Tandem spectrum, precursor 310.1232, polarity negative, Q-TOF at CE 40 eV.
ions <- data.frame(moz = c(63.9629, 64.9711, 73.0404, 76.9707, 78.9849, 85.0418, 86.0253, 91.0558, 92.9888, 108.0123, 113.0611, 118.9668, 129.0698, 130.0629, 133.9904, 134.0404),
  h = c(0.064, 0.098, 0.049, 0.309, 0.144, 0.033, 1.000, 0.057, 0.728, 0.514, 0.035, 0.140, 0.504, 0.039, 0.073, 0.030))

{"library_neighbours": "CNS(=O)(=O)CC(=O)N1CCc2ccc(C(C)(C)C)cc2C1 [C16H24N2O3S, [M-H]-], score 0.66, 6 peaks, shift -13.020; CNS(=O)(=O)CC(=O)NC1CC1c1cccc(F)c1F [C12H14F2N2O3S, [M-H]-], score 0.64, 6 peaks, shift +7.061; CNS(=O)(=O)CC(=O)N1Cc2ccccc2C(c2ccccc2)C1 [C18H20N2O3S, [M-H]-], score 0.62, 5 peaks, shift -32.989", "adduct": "[M-H]-", "neutral_mass": "311.1304", "formula": "C14H21N3O3S", "fragments": "133.9904 C3H4NO3S-; 129.0698 C10H9-; 118.9668 C2HNO3S-; 108.0123 C2H6NO2S-; 92.9888 CH3NO2S-; 78.9849 CH3O2S-; 76.9707 CHO2S-; 64.9711 HO2S-", "smiles": "C(C(=O)N1CC(CN)C(c2ccccc2)C1)S(=O)(=O)NC"}
